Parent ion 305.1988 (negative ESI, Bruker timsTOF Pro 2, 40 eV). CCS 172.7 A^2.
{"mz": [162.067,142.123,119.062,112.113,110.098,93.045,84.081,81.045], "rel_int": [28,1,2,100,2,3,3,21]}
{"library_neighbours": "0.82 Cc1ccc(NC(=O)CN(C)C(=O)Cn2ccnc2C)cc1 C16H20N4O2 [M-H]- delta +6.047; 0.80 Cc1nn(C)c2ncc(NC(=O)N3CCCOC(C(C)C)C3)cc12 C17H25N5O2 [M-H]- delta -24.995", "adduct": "[M-H]-", "neutral_mass": "306.2056", "candidate_formulas": "C16H26N4O2 (+1.6 ppm), C14H31N2O3P (-3.8 ppm), C15H31ClN2O2 (-4.3 ppm), C14H25F3N4 (+9.6 ppm); 11 CHNOPSFCl formulas within 10 ppm", "formula": "C16H26N4O2", "smiles": "C1(NC(=O)N2CCCOC(C(C)C)C2)CCc2[nH]cnc2C1"}
